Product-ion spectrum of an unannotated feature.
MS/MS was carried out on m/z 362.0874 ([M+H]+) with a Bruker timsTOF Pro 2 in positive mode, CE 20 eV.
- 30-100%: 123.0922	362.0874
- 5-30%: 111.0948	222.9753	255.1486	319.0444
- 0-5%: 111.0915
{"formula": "C17H20BrN3O", "smiles": "Cc1nn(C)c(C)c1CNCC1=Cc2cc(Br)ccc2OC1"}
